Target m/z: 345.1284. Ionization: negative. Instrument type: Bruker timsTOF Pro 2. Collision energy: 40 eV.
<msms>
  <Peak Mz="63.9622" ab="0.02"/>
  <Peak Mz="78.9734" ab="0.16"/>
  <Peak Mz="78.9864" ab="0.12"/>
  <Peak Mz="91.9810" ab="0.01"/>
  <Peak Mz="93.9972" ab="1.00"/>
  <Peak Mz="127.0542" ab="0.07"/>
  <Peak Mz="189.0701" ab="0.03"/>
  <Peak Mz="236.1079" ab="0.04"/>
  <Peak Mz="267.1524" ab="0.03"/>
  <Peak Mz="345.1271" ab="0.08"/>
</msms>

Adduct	[M-H]-
Formula	C18H22N2O3S
Groups	amide, sulfonamide, benzene ring, piperidine
Smiles	c1cccc2ccc(C(=O)N3CCCCC3CNS(C)(=O)=O)cc12
